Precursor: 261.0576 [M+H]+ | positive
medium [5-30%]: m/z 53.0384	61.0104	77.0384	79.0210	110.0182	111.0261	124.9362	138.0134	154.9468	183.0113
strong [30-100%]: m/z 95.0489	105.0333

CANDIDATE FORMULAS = C9H19Cl2O2P (+1.4 ppm), C14H12O3S (-1.5 ppm), C6H14ClFN4O2S (-2.6 ppm), C7H12N6OS2 (-4.1 ppm), C7H18ClN2O2PS (-4.6 ppm); 17 CHNOPSFCl formulas within 5 ppm
FORMULA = C14H12O3S
FRAGMENTS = 183.0113 C8H7O3S+, 138.0134 C7H6OS+, 111.0261 C6H7S+, 110.0182 C6H6S+, 105.0333 C7H5O+, 77.0384 C6H5+
CLASS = Organic oxygen compounds > Organooxygen compounds > Carbonyl compounds
SMILES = CC(C(=O)O)c1ccc(C(=O)c2ccccc2)s1
NAME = tiaprofenic acid
INSTRUMENT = Orbitrap ID-X
COLLISION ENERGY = NCE 60%
